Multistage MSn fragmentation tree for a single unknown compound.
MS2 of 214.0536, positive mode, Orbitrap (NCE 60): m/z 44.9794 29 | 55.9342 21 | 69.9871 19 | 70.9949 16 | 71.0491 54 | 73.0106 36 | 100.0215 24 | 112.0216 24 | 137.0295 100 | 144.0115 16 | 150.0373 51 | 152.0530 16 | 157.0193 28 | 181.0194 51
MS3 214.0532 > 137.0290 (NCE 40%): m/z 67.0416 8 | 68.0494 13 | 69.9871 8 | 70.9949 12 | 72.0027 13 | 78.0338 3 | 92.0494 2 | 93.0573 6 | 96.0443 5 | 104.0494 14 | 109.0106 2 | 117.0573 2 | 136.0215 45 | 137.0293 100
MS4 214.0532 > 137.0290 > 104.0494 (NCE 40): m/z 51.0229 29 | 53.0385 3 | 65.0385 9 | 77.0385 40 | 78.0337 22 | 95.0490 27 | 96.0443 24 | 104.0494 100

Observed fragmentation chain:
C9H12NO3S+ -(C2H5O3)-> C7H7NS+ -(HS)-> C7H6N+
Question: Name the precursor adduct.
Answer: [M+H]+
Question: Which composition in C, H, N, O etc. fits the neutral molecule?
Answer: C9H11NO3S
Question: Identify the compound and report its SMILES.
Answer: Cc1nc(C2CCCO2)sc1C(=O)O
Question: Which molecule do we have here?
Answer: 4-methyl-2-(oxolan-2-yl)-1,3-thiazole-5-carboxylic acid
